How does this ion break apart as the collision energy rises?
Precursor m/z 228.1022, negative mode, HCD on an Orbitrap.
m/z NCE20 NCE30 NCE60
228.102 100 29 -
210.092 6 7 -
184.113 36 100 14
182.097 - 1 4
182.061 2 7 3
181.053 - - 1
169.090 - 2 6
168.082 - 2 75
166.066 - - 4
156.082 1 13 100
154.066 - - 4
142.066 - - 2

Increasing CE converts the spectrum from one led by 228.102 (C14H14NO2-) to one led by 156.082 (C11H10N-).
1. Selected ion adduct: [M-H]-
2. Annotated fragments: 184.113 C13H14N-; 168.082 C12H10N-; 156.082 C11H10N-
3. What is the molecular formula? C14H15NO2
4. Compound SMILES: O=C(O)CC1CCCc2c1[nH]c1ccccc21
